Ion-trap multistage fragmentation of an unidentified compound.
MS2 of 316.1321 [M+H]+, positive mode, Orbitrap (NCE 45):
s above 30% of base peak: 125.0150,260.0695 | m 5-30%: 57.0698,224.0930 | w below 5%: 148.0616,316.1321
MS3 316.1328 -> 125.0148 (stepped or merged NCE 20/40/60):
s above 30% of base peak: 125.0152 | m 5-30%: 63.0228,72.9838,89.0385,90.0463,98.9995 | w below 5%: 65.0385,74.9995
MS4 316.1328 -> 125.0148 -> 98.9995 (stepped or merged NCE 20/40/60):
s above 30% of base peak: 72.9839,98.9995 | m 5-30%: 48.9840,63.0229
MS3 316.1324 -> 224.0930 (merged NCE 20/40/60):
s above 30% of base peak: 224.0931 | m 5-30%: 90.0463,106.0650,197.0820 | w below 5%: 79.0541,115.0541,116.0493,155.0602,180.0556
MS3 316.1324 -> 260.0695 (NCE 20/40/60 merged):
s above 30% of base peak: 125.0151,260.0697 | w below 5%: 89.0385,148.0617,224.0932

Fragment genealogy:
C16H19ClN5+ -(C9H13N5)-> C7H6Cl+ -(C2H2)-> C5H4Cl+
C16H19ClN5+ -(C4H9Cl)-> C12H10N5+
C16H19ClN5+ -(C4H8)-> C12H11ClN5+
1. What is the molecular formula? C16H18ClN5
2. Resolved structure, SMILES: CCC(C)Nc1ncnc2c1cnn2Cc1ccc(Cl)cc1
